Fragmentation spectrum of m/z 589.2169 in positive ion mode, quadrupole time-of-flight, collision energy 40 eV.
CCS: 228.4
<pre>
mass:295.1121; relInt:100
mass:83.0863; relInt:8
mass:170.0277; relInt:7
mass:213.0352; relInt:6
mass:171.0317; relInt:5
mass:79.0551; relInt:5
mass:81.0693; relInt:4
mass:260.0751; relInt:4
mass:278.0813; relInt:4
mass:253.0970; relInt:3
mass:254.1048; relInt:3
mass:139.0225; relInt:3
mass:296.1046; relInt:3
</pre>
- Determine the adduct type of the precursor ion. [2M+H]+
- Anyone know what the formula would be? C14H18N2O3S
- Formula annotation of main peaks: 260.0751 C14H14NO2S+; 170.0277 C7H8NO2S+; 83.0863 C6H11+; 81.0693 C6H9+; 79.0551 C6H7+
- Elucidated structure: NS(=O)(=O)c1cccc(CNC(=O)CC2C=CCC2)c1
